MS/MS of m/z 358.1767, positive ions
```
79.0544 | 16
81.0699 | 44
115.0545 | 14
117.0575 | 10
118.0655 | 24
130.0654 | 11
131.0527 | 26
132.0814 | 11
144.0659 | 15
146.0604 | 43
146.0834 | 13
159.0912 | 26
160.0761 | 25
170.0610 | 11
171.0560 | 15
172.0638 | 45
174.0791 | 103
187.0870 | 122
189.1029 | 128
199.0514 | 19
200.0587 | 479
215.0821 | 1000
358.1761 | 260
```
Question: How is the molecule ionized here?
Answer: [M+H]+
Question: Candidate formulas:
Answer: C19H23N3O4 (+1.6 ppm), C17H28NO5P (-3.0 ppm), C18H26F2NO2P (+7.0 ppm), C16H24F5NO2 (-9.2 ppm); 55 CHNOPSFCl formulas within 10 ppm
Question: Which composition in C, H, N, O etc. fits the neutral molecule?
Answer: C19H23N3O4
Question: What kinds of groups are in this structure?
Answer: carboxylic acid; amide; methoxy; benzene ring; pyrazole
Question: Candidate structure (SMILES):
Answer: COc1ccccc1-c1nn(C)cc1C(=O)NC1CCC(C(=O)O)CC1
Question: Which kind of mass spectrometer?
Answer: Bruker timsTOF Pro 2
Question: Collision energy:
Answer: stepped 20/40/60 eV
Question: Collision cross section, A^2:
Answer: 188.8
